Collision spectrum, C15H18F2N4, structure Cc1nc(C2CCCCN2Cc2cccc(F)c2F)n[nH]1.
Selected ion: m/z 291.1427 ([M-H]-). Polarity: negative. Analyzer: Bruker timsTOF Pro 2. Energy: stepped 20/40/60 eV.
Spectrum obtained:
93.015 9 C6H2F-
108.057 11 C5H6N3-
113.020 12 C6H3F2-
121.064 2 C6H7N3-
177.115 5 C9H13N4-
210.101 4
211.111 6
223.099 3 C13H11N4-
230.110 7 C13H13FN3-
251.131 100 C15H15N4-
271.137 21 C15H16FN4-
291.144 27 C15H17F2N4-
Collision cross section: 169.2
